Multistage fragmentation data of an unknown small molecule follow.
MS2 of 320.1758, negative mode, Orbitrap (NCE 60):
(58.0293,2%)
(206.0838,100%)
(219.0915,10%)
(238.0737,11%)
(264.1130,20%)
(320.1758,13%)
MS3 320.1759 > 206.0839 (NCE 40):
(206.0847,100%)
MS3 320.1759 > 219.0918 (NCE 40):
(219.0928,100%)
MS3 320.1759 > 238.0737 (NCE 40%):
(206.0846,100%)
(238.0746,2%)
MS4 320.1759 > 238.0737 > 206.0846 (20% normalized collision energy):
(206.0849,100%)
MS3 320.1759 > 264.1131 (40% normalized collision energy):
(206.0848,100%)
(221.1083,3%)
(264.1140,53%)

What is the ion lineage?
C20H22N3O- -(C6H12NO)-> C14H10N2-
C20H22N3O- -(C5H11NO)-> C15H11N2-
C20H22N3O- -(C4H8)-> C16H14N3O-
ADDUCT: [M-H]-
FORMULA: C20H23N3O
SMILES: CC(C)(C)NC(=O)CCc1ccc2nc(-c3ccccc3)[nH]c2c1
